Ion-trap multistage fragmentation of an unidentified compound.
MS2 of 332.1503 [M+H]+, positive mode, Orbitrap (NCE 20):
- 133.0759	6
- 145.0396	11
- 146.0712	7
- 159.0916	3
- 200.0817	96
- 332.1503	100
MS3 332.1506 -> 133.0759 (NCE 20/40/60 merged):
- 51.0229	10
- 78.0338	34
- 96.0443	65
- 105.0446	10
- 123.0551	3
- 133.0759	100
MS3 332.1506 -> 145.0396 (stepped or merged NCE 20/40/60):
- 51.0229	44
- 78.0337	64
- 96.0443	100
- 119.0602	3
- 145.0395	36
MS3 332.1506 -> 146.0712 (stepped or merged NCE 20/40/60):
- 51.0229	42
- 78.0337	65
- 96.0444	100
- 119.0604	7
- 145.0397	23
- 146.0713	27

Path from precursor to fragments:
C19H18N5O+ -(C11H9N3O)-> C8H9N2+
C19H18N5O+ -(C11H13N3)-> C8H5N2O+
C19H18N5O+ -(C11H10N2O)-> C8H8N3+
Proposed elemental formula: C19H17N5O. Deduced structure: Cc1nc2ccccc2n1C1CN(c2cc(=O)n3ccccc3n2)C1.
